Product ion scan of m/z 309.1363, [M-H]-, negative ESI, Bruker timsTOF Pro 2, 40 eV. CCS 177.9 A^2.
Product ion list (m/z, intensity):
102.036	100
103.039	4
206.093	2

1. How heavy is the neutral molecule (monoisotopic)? 310.1430
2. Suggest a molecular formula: C17H18N4O2
3. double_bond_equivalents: 11
4. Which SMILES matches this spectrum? c1(C(=O)NC2CCCOC2c2cnn(C)c2)ccc(C#N)cc1
